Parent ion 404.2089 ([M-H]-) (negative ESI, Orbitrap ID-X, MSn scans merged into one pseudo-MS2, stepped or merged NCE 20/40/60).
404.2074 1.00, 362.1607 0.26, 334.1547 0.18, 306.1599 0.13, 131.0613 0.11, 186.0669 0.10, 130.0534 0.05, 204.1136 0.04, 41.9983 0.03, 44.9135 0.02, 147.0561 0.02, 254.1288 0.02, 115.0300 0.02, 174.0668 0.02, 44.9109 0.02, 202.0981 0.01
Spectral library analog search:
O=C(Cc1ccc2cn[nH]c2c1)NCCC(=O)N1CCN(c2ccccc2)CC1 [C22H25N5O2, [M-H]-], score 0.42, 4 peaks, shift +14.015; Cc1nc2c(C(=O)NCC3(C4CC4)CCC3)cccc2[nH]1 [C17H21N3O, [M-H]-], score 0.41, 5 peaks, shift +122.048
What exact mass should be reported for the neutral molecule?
405.2165
Give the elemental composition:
C23H27N5O2
Fragment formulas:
362.1607 C20H20N5O2-; 186.0669 C10H8N3O-; 131.0613 C8H7N2-
Identify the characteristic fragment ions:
41.9983 = cyanate
What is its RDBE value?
13
Assigned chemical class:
Organoheterocyclic compounds > Piperidines > N-acylpiperidines
Substructure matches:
amide; ketone; benzene ring; piperidine; imidazole; pyrazole
SMILES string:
Cc1nc2ccc(C(=O)N3CCC4(CC3)CC(=O)c3c(cnn3C(C)C)C4)cc2[nH]1
